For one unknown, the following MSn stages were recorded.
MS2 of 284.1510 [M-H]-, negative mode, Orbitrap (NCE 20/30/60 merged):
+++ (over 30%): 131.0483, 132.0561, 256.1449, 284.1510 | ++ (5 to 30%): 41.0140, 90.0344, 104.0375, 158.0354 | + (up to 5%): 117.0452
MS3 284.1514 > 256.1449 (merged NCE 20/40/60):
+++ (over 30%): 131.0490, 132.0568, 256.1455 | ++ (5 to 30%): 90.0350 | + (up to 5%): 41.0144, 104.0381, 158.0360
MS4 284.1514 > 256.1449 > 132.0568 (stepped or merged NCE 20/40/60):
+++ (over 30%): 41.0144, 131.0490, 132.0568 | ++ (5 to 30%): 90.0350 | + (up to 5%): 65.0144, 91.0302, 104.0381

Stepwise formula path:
C15H18N5O- -(N2)-> C15H18N3O-
Composition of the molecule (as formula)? C15H19N5O. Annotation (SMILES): O=C(CC1CCCCC1)Nc1cccc(-n2cnnn2)c1. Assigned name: 2-CYCLOHEXYL-N-[3-(1H-1,2,3,4-TETRAAZOL-1-YL)PHENYL]ACETAMIDE.
